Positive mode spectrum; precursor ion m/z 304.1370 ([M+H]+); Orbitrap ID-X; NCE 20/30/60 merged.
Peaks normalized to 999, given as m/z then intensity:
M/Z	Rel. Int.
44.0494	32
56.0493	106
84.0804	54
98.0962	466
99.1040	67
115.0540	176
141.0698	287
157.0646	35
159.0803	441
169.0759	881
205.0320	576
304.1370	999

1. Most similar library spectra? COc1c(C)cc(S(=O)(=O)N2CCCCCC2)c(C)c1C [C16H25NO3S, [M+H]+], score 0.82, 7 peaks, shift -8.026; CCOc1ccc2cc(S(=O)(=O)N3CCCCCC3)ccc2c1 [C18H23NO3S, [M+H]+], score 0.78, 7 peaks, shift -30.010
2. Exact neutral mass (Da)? 303.1293
3. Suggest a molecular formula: C17H21NO2S
4. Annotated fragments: 205.0320 C11H9O2S+, 141.0698 C11H9+, 99.1040 C6H13N+, 98.0962 C6H12N+, 84.0804 C5H10N+, 56.0493 C3H6N+, 44.0494 C2H6N+
5. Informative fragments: 84.0804 = tetrahydropyridinium (piperidine type)
6. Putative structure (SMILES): Cc1ccc2cc(S(=O)(=O)N3CCC(C)CC3)ccc2c1
